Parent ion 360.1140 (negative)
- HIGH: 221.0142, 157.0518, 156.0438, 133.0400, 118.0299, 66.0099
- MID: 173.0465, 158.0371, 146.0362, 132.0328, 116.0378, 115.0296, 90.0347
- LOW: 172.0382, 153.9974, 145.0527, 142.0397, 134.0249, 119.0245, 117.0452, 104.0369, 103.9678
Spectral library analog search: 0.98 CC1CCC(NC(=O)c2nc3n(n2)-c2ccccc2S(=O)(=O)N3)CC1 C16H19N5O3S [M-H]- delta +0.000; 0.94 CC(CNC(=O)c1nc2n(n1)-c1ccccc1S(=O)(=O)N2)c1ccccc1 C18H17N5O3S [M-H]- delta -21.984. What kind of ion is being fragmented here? [M-H]-. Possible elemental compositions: C16H19N5O3S (+1.2 ppm), C10H22Cl2FN7O2 (+4.6 ppm), C10H24ClN5O5S (+7.2 ppm); 87 CHNOPSFCl formulas within 10 ppm. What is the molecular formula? C16H19N5O3S. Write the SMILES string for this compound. O=C(NC1CCCCCC1)c1nc2n(n1)-c1ccccc1S(=O)(=O)N2. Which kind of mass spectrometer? Bruker timsTOF Pro 2. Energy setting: 60 eV. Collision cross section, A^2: 191.7.
